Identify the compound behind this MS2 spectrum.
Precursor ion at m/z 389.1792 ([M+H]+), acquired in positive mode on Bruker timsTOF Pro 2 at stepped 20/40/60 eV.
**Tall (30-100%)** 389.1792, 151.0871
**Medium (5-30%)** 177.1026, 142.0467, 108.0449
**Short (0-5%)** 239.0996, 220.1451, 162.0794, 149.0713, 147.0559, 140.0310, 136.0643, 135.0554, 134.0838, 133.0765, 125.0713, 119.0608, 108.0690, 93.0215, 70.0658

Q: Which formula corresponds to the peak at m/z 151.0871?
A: C8H11N2O+
Q: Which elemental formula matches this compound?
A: C20H22F2N4O2
Q: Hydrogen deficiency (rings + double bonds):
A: 11
Q: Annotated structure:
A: COc1ccnc(N2CCN(C3CCN(c4c(F)cccc4F)C3=O)CC2)c1
